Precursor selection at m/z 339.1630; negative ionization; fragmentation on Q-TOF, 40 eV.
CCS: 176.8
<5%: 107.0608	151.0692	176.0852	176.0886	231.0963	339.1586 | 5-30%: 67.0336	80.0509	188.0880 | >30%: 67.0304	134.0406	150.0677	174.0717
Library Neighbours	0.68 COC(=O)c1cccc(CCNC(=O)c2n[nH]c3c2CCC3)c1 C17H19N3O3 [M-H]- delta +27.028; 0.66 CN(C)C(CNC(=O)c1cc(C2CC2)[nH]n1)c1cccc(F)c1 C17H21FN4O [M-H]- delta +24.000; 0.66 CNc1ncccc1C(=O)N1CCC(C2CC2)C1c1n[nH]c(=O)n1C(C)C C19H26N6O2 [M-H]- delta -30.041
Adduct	[M-H]-
Candidate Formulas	C13H29ClN4O2S (+0.9 ppm), C19H21FN4O (+1.0 ppm), C12H29N4O3PS (+1.4 ppm), C11H25FN6O3S (+2.9 ppm); 43 CHNOPSFCl formulas within 10 ppm
Formula	C19H21FN4O
Smiles	CC(C)(CNC(=O)c1ccnn1C1CC1)c1c[nH]c2cc(F)ccc12
Name	1-cyclopropyl-N-[2-(6-fluoro-1H-indol-3-yl)-2-methylpropyl]-1H-pyrazole-5-carboxamide
